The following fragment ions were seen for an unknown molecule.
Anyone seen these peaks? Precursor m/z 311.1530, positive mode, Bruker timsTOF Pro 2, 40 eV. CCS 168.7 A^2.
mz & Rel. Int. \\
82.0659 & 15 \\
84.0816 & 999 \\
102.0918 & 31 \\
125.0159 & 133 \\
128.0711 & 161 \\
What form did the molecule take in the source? [M+H]+. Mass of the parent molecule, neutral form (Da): 310.1448. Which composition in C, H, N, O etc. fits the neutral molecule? C16H23ClN2O2. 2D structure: CC(C)OC1CCCN(C(=O)NCc2ccccc2Cl)C1.
